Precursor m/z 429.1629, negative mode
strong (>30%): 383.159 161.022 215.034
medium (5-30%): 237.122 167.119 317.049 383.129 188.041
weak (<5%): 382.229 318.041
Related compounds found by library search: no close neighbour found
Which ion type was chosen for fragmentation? [M+HCOO]-
Possible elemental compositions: C13H25FN4O8 (-2.5 ppm), C19H23F3N2O3 (-3.6 ppm), C17H25FN4O3S (+4.1 ppm), C19H26F2N2O2S (-9.4 ppm), C17H22F2N4O4 (+9.9 ppm); 93 CHNOPSFCl formulas within 10 ppm
Give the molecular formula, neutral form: C19H23F3N2O3
Any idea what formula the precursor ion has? C20H24F3N2O5-
Assign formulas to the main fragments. 383.159 C19H22F3N2O3-; 215.034 C10H6F3O2-; 167.119 C9H15N2O-; 161.022 C7H4F3O-
Calc. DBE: 8
Which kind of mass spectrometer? Bruker timsTOF Pro 2
Energy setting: 20 eV
Collision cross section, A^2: 199.7
